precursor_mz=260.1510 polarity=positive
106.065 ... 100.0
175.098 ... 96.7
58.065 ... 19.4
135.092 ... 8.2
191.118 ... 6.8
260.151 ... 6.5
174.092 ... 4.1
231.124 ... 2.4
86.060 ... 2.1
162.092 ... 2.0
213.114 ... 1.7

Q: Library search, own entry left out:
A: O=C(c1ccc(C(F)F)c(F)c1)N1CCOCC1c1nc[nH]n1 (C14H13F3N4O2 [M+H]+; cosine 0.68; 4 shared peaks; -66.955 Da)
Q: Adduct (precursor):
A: [M+H]+
Q: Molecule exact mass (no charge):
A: 259.1433
Q: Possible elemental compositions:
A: C13H17N5O (+1.6 ppm), C10H18FN5O2 (-2.8 ppm), C13H25NS2 (+3.4 ppm), C11H22N3O2P (-4.8 ppm)
Q: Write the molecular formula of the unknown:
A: C13H17N5O
Q: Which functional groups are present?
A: amide, primary amine, benzene ring
Q: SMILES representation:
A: CC(CN)C(=O)Nc1cccc(Cn2cncn2)c1
Q: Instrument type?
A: Orbitrap ID-X
Q: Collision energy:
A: NCE 20%
